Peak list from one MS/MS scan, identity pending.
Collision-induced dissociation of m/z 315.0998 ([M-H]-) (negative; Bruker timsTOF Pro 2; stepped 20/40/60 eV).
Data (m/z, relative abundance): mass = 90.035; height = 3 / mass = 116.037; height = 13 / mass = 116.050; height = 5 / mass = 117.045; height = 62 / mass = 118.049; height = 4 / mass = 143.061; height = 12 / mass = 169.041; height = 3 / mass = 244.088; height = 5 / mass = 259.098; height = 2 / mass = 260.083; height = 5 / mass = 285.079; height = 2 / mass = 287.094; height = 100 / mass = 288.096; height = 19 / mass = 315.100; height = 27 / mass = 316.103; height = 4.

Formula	C17H12N6O
Smiles	O=C(Nc1cnc2ccccc2c1)c1cccc(-n2cnnn2)c1
